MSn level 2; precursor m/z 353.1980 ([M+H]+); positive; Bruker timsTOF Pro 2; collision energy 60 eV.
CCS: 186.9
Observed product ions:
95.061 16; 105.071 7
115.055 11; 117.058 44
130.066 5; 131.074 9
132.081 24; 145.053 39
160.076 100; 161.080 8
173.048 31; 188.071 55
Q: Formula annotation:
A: C20H24N4O2
Q: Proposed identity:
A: 3,3-dimethyl-5-{3-[(1-methyl-1H-pyrazol-4-yl)methyl]pyrrolidine-1-carbonyl}-2,3-dihydro-1H-indol-2-one
Q: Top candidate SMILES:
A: Cn1cc(CC2CCN(C(=O)c3ccc4c(c3)C(C)(C)C(=O)N4)C2)cn1
